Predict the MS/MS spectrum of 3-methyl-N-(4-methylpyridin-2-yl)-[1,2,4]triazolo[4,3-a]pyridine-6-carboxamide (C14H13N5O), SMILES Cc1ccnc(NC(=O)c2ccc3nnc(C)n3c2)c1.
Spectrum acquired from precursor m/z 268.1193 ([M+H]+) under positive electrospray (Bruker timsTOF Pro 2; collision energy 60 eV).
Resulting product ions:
92.0499 | 1000
93.0454 | 697
66.0344 | 192
91.0297 | 184
135.0565 | 175
64.0185 | 162
145.0766 | 161
65.0390 | 149
78.0342 | 135
119.0255 | 125
134.0716 | 110
119.0614 | 85
109.0760 | 78
122.0713 | 77
105.0452 | 68
132.0566 | 50
81.0448 | 38
172.0908 | 33
132.0673 | 31
200.0820 | 30
CCS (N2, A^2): 162.1
